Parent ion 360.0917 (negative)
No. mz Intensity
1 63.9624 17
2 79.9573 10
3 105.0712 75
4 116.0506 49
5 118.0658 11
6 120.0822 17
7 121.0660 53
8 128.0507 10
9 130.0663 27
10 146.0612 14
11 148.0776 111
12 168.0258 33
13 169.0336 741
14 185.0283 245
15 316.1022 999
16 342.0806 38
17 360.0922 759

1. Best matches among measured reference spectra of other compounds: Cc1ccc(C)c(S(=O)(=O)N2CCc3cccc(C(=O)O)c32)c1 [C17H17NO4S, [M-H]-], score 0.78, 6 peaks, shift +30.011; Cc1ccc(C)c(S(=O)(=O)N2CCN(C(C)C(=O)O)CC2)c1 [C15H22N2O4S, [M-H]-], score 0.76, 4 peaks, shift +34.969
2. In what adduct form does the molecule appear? [M-H]-
3. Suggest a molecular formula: C18H19NO5S
4. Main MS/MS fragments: 316.1022 C17H18NO3S-, 185.0283 C8H9O3S-, 169.0336 C8H9O2S-
5. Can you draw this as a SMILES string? Cc1cc(S(=O)(=O)N2CC(O)Cc3ccccc32)cc(C(=O)O)c1C
6. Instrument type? Bruker timsTOF Pro 2
7. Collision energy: 20/40/60 eV combined
8. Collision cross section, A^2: 176.8
